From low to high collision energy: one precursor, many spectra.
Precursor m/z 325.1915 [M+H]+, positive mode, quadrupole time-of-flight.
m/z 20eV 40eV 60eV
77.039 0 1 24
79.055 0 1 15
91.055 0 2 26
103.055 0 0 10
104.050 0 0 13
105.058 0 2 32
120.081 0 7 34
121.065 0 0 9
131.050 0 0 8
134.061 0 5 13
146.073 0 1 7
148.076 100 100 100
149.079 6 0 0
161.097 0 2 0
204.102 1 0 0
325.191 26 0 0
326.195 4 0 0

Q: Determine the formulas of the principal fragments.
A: 148.076 C9H10NO+, 134.061 C8H8NO+, 120.081 C8H10N+, 105.058 C7H7N+, 104.050 C7H6N+, 103.055 C8H7+, 91.055 C7H7+, 79.055 C6H7+
Q: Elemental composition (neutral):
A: C20H24N2O2
Q: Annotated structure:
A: c1cc(C2CCCN2C(=O)c2ccc(N(C)C)cc2)ccc1OC
